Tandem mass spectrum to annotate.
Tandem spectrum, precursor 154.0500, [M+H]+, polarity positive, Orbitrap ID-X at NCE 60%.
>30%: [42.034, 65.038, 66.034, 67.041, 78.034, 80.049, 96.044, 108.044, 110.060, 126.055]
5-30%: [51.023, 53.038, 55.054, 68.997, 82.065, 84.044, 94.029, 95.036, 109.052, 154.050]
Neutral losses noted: CO2 (carbon dioxide) to 110.060
What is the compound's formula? C7H7NO3
Putative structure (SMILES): n1(C)ccc(C(=O)O)cc1=O
Q: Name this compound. 1-methyl-2-oxo-1,2-dihydropyridine-4-carboxylic acid
